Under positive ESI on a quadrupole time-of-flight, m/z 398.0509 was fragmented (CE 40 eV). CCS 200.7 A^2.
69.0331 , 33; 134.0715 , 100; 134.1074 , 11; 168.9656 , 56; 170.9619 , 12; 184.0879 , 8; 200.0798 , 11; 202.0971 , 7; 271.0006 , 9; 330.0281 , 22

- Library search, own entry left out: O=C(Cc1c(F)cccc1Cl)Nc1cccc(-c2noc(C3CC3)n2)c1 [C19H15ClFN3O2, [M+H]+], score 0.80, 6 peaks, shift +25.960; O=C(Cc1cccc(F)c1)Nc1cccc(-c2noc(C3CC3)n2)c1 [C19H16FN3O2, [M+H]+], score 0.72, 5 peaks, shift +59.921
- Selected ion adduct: [M+H]+
- From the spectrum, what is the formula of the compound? C19H16BrN3O2
- Assigned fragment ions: 200.0798 C11H10N3O+; 168.9656 C7H6Br+; 134.0715 C7H8N3+
- DBE: 13
- Annotated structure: O=C(Cc1ccc(Br)cc1)Nc1cccc(-c2noc(C3CC3)n2)c1
